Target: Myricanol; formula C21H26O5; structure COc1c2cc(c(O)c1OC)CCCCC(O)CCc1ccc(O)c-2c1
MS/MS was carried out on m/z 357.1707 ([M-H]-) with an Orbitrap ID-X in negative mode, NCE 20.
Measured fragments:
- 44.9978 7
- 327.1212 5
- 342.1451 22
- 357.1684 100
